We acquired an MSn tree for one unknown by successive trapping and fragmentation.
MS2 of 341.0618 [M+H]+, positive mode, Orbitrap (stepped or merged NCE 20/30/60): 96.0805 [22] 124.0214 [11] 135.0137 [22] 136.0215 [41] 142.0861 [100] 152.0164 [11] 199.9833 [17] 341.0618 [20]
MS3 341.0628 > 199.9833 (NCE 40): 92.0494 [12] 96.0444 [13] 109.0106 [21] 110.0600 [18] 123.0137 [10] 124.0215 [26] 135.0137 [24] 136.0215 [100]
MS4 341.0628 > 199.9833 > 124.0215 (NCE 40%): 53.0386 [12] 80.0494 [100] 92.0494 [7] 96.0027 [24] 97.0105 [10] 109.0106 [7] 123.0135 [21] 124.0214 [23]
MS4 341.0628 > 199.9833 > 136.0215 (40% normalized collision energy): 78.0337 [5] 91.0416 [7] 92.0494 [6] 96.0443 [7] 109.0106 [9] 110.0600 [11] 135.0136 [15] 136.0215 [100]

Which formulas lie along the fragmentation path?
C14H17N2O4S2+ -(C7H11NO2)-> C7H6NO2S2+ -(CO2S)-> C6H6NS+
C14H17N2O4S2+ -(C7H11NO2)-> C7H6NO2S2+ -(O2S)-> C7H6NS+
1. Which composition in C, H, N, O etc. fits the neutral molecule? C14H16N2O4S2
2. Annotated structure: CCC1C(C(=O)O)CCN1S(=O)(=O)c1cnc2ccsc2c1
3. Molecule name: 2-ethyl-1-{thieno[3,2-b]pyridine-6-sulfonyl}pyrrolidine-3-carboxylic acid
